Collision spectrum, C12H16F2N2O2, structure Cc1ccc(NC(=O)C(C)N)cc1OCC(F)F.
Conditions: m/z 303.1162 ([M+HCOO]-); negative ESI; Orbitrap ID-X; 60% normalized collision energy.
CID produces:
41.9981 = 3 (CNO-)
44.9977 = 39
121.0529 = 5 (C7H7NO-)
148.0398 = 100 (C8H6NO2-)
